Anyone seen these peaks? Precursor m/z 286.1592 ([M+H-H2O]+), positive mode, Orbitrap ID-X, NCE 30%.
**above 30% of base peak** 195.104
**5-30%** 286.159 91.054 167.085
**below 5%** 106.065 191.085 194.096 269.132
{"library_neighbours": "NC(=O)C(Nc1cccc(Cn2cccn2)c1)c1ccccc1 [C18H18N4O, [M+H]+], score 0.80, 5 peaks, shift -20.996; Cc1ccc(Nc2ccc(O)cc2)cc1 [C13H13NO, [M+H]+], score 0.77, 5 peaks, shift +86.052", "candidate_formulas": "C21H21NO (+0.6 ppm), C13H25N3O3S (+2.7 ppm), C10H24ClF2N5O (-4.1 ppm); 10 CHNOPSFCl formulas within 5 ppm", "formula": "C21H21NO", "precursor_ion": "C21H20N+", "fragments": "195.104 C14H13N+; 191.085 C15H11+; 167.085 C13H11+; 106.065 C7H8N+; 91.054 C7H7+", "diagnostic_ions": "91.054 = benzyl/tropylium", "smiles": "NC(Cc1ccccc1)C(O)(c1ccccc1)c1ccccc1"}
